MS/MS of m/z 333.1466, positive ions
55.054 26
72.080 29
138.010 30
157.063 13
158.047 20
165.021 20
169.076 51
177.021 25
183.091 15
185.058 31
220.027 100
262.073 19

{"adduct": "[M+H]+", "candidate_formulas": "C12H26FO7P (-2.1 ppm), C14H21FN2O6 (+2.9 ppm), C17H21ClN4O (-3.2 ppm), C18H24N2S2 (+3.7 ppm); 32 CHNOPSFCl formulas within 5 ppm", "formula": "C17H21ClN4O", "fragments": "220.027 C10H7ClN3O+, 169.076 C11H9N2+, 72.080 C4H10N+", "smiles": "CC1CN(C(=O)Nc2cnn(-c3ccccc3Cl)c2C(C)C)C1", "instrument": "Orbitrap ID-X", "collision_energy": "60% (normalized)"}
